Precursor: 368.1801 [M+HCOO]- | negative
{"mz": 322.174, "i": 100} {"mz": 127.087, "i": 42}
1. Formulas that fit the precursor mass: C14H24F3N3O2 (-0.5 ppm), C9H22FN9O3 (-3.3 ppm), C17H26FN3S (-3.9 ppm), C10H26N7O3P (-4.9 ppm), C13H30N3O2PS (+7.0 ppm); 22 CHNOPSFCl formulas within 10 ppm
2. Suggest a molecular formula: C14H24F3N3O2
3. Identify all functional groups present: amide, urea, piperidine, trifluoromethyl
4. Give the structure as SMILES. CC(C)(C)CC(NC(=O)N1CCC(C(N)=O)CC1)C(F)(F)F
5. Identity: N1-(1,1,1-trifluoro-4,4-dimethylpentan-2-yl)piperidine-1,4-dicarboxamide
6. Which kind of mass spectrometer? Bruker timsTOF Pro 2
7. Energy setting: 20/40/60 eV combined
8. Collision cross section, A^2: 177.6
